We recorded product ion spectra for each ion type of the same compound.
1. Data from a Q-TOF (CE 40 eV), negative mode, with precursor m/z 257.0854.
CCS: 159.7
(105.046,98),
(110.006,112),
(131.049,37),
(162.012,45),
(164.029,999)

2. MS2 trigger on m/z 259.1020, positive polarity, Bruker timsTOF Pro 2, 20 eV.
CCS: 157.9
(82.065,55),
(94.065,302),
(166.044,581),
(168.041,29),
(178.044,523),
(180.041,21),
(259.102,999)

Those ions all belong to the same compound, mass 258.0927 from 257.0854 as [M-H]-; 258.0947 from 259.1020 as [M+H]+.
1. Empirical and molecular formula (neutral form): C13H14N4S
2. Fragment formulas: from the [M-H]- precursor, 164.029 C7H6N3S-, 162.012 C7H4N3S-
3. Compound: 6-methyl-N-[2-(1H-pyrrol-2-yl)ethyl]thieno[2,3-d]pyrimidin-4-amine
4. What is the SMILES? Cc1cc2c(NCCc3ccc[nH]3)ncnc2s1
